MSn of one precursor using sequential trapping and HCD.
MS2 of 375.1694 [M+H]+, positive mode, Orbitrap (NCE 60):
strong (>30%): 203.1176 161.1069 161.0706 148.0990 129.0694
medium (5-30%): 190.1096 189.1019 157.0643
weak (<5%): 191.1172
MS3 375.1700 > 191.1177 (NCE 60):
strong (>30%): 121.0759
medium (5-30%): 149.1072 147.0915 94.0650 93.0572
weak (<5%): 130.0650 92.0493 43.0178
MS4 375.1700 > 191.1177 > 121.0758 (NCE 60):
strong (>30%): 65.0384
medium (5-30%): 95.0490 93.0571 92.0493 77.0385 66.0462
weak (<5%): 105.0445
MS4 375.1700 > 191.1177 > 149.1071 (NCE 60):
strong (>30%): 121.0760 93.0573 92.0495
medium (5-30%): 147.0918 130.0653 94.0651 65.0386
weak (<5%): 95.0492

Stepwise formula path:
C23H23N2O3+ -(C12H8O2)-> C11H15N2O+ -(C4H6O)-> C7H9N2+
C23H23N2O3+ -(C12H8O2)-> C11H15N2O+ -(C2H2O)-> C9H13N2+
- Best-fit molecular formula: C23H22N2O3
- Identify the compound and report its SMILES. CC(=O)N1CCCc2ccc(NC(=O)COc3ccc4ccccc4c3)cc21
